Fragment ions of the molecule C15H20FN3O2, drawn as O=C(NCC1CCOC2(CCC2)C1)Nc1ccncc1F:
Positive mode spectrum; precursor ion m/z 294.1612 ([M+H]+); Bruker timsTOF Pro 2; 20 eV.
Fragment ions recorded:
113.0513 999 C5H6FN2+
294.1619 229 C15H21FN3O2+
156.1388 92 C9H18NO+
139.0305 84 C6H4FN2O+
